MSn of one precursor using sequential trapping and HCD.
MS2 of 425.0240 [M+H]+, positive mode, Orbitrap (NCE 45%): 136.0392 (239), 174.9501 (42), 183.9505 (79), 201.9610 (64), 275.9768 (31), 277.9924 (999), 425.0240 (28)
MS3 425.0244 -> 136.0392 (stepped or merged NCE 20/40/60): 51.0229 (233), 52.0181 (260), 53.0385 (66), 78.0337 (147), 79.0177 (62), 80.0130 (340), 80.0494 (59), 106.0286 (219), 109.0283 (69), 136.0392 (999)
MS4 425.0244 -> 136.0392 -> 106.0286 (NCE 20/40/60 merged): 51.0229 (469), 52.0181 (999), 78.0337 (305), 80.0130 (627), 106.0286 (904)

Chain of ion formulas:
C19H14BrN4O3+ -(C12H8BrN3O)-> C7H6NO2+ -(CH2O)-> C6H4NO+
formula	C19H13BrN4O3
smiles	c1c(Nc2c(-c3cccc(O)c3)nc3cnc(Br)cn23)ccc2c1OCO2
name	3-{3-[(2H-1,3-BENZODIOXOL-5-YL)AMINO]-6-BROMOIMIDAZO[1,2-A]PYRAZIN-2-YL}PHENOL
